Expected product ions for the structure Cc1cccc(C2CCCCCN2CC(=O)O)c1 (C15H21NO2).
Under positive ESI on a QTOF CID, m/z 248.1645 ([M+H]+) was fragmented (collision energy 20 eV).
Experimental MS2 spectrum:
81.070 (7, C6H9+), 88.040 (5, C3H6NO2+), 105.070 (67, C8H9+), 131.086 (19, C10H11+), 145.102 (4, C11H13+), 173.133 (8, C13H17+), 202.159 (29, C14H20N+), 248.165 (100, C15H22NO2+)
